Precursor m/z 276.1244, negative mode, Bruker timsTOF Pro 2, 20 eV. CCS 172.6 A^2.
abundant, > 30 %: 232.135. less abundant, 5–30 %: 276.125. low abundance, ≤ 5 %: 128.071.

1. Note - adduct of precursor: [M-H]-
2. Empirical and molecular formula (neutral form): C15H19NO4
3. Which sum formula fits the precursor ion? C15H18NO4-
4. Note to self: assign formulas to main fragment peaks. 232.135 C14H18NO2-; 128.071 C6H10NO2-
5. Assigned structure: COC(C(=O)Nc1cc(C(=O)O)c(C)cc1C)C1CC1
